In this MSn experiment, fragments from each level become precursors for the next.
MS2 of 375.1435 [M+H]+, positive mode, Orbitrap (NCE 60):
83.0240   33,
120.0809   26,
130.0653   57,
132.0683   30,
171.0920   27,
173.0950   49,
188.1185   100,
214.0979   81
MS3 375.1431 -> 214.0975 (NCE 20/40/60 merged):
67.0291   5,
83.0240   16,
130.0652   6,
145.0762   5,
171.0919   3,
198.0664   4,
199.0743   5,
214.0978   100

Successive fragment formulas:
C19H18F3N4O+ -(C7H6F3N)-> C12H12N3O+
From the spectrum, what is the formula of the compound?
C19H17F3N4O
Inferred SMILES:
Cc1nn(C)c(NC(=O)NCc2cc(F)c(F)c(F)c2)c1-c1ccccc1
